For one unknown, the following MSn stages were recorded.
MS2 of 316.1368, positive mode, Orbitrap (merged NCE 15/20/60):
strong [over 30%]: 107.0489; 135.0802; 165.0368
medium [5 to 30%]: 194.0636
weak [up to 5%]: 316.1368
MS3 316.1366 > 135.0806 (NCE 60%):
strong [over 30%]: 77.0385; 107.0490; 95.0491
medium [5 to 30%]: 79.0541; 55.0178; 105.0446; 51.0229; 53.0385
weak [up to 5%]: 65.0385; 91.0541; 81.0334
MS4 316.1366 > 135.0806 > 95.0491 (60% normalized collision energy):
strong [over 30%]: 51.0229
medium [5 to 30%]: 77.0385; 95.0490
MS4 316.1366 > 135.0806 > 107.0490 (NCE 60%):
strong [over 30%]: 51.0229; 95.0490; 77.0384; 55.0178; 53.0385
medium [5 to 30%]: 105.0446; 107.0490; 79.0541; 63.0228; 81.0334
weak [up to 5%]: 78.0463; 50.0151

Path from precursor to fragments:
C18H22NO2S+ -(C9H11NOS)-> C9H11O+ -(C3H4)-> C6H7O+
C18H22NO2S+ -(C9H11NOS)-> C9H11O+ -(C2H4)-> C7H7O+
- What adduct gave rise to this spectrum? [M+H]+
- What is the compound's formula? C18H21NO2S
- Candidate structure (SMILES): CCOc1ccc(CNC(=O)c2cc3c(s2)CCCC3)cc1
